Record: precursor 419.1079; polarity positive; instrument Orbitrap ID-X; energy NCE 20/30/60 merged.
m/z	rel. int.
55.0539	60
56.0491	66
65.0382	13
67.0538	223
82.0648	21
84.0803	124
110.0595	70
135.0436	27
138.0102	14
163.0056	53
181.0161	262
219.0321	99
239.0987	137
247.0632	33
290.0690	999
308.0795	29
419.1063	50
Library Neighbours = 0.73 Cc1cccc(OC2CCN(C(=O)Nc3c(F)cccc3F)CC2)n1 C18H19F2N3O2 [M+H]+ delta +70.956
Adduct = [M+H]+
Neutral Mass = 418.1008
Candidate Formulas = C15H22F3O8P (+0.4 ppm), C20H17ClF2N4O2 (-0.4 ppm), C14H25Cl2FN4O3S (-0.5 ppm), C13H16F6N6OS (-1.0 ppm); 125 CHNOPSFCl formulas within 5 ppm
Formula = C20H17ClF2N4O2
Diagnostic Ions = 84.0803 = tetrahydropyridinium (piperidine type)
Groups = urea; benzene ring; piperidine; pyrimidine; aryl fluoride; aryl chloride
Smiles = O=C(Nc1ccc(F)cc1F)N1CCC(n2cnc3cc(Cl)ccc3c2=O)CC1
Name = 4-(7-CHLORO-4-OXO-3,4-DIHYDROQUINAZOLIN-3-YL)-N-(2,4-DIFLUOROPHENYL)PIPERIDINE-1-CARBOXAMIDE
